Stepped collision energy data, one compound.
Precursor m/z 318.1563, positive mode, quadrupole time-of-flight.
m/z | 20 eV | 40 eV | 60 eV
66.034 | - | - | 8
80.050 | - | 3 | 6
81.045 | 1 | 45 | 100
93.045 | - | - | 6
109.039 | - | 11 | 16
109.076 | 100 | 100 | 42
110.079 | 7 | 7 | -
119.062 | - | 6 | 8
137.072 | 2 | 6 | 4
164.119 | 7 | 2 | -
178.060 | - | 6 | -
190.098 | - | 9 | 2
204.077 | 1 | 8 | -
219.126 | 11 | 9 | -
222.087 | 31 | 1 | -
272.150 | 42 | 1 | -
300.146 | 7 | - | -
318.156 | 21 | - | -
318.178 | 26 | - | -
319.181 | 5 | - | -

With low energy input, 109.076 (C6H9N2+) is the prominent product ion; with high energy input, 81.045 (C4H5N2+) is.
How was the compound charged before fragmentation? [M+H]+
Elemental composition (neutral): C15H19N5O3
Compound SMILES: CCn1cc(C2OCCC2NC(=O)c2cc(C)nc(O)n2)cn1
